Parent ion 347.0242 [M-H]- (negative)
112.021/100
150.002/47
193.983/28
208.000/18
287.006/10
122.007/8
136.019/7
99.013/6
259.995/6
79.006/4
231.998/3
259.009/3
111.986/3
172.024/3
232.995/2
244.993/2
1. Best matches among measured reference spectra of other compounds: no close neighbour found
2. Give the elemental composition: C14H12ClF3N2OS
3. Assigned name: N-{[2-(4-chlorophenyl)-1,3-thiazol-5-yl]methyl}-4,4,4-trifluorobutanamide
4. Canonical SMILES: FC(F)(F)CCC(=O)NCc1cnc(-c2ccc(Cl)cc2)s1
5. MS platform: Bruker timsTOF Pro 2
6. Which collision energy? 40 eV
7. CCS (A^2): 179.2
